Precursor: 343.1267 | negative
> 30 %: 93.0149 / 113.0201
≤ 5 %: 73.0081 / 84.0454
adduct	[M-H]-
formula	C19H18F2N2O2
precursor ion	C19H17F2N2O2-
fragments	113.0201 C6H3F2-; 93.0149 C6H2F-; 84.0454 C4H6NO-
groups	amide, lactam, benzene ring, aryl fluoride
smiles	C1CCN(Cc2ccccc2CNC(=O)c2cccc(F)c2F)C1=O
instrument	Bruker timsTOF Pro 2
collision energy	40 eV
ccs	179.4
